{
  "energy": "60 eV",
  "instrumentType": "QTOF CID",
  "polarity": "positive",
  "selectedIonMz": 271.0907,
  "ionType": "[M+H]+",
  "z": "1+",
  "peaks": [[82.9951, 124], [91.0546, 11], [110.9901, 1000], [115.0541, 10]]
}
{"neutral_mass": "270.0827", "candidate_formulas": "C7H16ClFN6S (+1.7 ppm), C10H9F3N6 (-2.4 ppm), C15H14N2OS (+2.7 ppm), C14H16ClFO2 (+4.2 ppm), C9H14ClF3N4 (-9.2 ppm); 30 CHNOPSFCl formulas within 10 ppm", "formula": "C15H14N2OS", "smiles": "CC(C)(C#N)c1ccc(NC(=O)c2cccs2)cc1"}
